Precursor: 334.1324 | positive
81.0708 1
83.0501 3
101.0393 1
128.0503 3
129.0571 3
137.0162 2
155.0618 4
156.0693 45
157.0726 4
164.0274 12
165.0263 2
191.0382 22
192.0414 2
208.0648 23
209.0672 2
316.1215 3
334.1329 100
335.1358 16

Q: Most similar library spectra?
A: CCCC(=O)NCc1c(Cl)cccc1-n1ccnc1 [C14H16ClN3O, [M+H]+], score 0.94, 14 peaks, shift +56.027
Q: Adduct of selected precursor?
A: [M+H]+
Q: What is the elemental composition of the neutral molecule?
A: C17H20ClN3O2
Q: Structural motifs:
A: amide, benzene ring, imidazole, aryl chloride
Q: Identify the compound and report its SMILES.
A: O=C(CCC1CCOC1)NCc1c(Cl)cccc1-n1ccnc1
Q: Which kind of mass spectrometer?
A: Bruker timsTOF Pro 2
Q: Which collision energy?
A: 20/40/60 eV combined
Q: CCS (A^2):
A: 170.8
